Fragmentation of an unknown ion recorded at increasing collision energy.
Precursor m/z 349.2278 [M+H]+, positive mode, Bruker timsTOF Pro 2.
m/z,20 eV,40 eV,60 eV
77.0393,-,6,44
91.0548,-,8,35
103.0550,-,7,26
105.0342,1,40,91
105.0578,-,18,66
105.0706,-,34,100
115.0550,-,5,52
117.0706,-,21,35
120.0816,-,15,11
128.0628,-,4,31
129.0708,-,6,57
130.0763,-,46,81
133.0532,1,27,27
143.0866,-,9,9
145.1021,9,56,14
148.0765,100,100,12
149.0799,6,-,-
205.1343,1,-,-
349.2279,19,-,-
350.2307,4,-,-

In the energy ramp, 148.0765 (C9H10NO+) starts as the base peak and 105.0706 (C8H9+) ends as it.
Fragments	148.0765 C9H10NO+; 145.1021 C11H13+; 133.0532 C8H7NO+; 129.0708 C10H9+; 128.0628 C10H8+; 120.0816 C8H10N+; 117.0706 C9H9+; 115.0550 C9H7+
Formula	C23H28N2O
Smiles	Cc1ccccc1C1CC(N(C(=O)c2ccc(C(C)N)cc2)C2CC2)C1
